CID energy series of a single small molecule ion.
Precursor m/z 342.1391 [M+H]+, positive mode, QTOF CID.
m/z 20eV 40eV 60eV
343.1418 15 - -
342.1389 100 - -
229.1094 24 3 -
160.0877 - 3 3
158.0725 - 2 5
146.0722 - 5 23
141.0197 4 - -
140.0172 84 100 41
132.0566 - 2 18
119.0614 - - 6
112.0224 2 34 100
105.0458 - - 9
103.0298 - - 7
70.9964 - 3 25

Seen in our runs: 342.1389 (C17H20N5OS+) tops the low-energy scan, 112.0224 (C5H6NS+) tops the high-energy scan.
FORMULA	C17H19N5OS
SMILES	c1(C)nc(C)c(C(=O)N2CCCN(c3ncccc3C#N)CC2)s1
NAME	2-[4-(2,4-dimethyl-1,3-thiazole-5-carbonyl)-1,4-diazepan-1-yl]pyridine-3-carbonitrile
